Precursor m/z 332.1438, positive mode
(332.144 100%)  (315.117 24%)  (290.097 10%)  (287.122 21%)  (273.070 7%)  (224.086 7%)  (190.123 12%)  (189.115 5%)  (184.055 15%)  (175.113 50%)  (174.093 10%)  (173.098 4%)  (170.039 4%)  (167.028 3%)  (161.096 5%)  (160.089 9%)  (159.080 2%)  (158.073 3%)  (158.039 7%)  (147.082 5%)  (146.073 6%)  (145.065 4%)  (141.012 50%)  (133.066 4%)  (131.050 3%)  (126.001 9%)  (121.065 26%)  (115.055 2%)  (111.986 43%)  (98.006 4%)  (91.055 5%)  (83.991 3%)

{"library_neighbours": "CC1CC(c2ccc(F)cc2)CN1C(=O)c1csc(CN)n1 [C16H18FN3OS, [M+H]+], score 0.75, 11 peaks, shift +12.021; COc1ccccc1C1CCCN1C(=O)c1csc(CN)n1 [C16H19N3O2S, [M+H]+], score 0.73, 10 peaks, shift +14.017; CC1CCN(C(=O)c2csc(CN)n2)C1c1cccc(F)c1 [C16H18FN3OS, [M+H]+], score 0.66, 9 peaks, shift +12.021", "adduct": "[M+H]+", "candidate_formulas": "C12H24F2NO5P (+1.5 ppm), C17H21N3O2S (+3.2 ppm), C9H26ClN7S2 (-4.3 ppm), C11H21ClF3N5O (-6.5 ppm); 54 CHNOPSFCl formulas within 10 ppm", "formula": "C17H21N3O2S", "rdbe": "9", "smiles": "COc1ccc(C2CC(C)N(C(=O)c3csc(CN)n3)C2)cc1", "instrument": "Bruker timsTOF Pro 2", "collision_energy": "20/40/60 eV combined", "ccs": "183.0"}
